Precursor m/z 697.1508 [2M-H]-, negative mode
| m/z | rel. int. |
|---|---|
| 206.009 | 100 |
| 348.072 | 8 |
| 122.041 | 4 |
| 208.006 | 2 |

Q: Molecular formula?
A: C14H17F2NO5S
Q: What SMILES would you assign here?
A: O=C(O)C1(CNS(=O)(=O)c2ccc(C(F)F)cc2)CCOCC1
Q: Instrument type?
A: Bruker timsTOF Pro 2
Q: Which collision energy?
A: 60 eV
Q: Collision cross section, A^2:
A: 252.0
